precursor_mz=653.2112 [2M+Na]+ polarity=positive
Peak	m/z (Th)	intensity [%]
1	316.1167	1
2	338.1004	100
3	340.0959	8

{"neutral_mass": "315.1105", "formula": "C15H19F2NO2S", "instrument": "Bruker timsTOF Pro 2", "collision_energy": "20 eV", "ccs": "258.2"}
